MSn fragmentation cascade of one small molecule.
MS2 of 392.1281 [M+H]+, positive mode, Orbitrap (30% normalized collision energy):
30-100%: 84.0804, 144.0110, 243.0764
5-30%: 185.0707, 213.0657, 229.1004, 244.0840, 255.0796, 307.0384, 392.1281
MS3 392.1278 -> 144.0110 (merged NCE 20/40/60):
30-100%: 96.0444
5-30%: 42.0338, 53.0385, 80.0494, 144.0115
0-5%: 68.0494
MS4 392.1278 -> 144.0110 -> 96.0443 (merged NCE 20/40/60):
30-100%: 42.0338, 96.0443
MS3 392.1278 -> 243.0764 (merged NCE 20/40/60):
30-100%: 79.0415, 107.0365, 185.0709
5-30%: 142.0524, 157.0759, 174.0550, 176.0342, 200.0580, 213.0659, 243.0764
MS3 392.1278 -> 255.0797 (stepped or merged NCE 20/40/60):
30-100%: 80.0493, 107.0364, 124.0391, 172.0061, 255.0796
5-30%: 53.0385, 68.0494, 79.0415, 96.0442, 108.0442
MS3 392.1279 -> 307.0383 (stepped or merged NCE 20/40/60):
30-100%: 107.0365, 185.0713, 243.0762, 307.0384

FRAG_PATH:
C18H22N3O5S+ -(C13H16N2O3)-> C5H6NO2S+ -(OS)-> C5H6NO+
C18H22N3O5S+ -(C5H11NO2S)-> C13H11N2O3+
C18H22N3O5S+ -(C7H7NO2)-> C11H15N2O3S+
C18H22N3O5S+ -(C5H11N)-> C13H11N2O5S+
1. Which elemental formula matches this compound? C18H21N3O5S
2. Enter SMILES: Cn1cc(S(=O)(=O)N2CCCCC2)cc1C(=O)Nc1ccc2c(c1)OCO2
